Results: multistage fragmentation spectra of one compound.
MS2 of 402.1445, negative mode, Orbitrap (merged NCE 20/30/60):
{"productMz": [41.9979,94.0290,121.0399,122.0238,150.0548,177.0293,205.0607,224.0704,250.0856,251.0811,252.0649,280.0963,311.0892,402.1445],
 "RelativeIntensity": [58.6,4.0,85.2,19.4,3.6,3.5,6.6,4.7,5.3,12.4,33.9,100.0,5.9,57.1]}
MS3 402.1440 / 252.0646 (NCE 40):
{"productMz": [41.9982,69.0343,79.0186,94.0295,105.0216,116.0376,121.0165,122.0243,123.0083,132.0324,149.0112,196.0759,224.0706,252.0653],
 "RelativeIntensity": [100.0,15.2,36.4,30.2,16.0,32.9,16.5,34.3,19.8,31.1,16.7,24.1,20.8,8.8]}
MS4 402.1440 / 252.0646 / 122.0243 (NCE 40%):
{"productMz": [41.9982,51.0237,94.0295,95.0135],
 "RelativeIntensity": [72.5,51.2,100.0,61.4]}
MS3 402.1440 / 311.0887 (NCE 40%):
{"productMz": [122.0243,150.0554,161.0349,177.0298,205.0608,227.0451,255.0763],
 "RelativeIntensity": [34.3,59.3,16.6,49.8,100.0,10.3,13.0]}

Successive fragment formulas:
C23H20N3O4-, minus C8H10N2O gives C15H10NO3-, minus C9H6O gives C6H4NO2-
C23H20N3O4-, minus C7H7 gives C16H13N3O4-
Adduct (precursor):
[M-H]-
Top-ranked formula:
C23H21N3O4
Structure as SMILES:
c1ccccc1CC(NC(=O)c1cccnc1)C(=O)Nc1ccc2c(c1)OCCO2
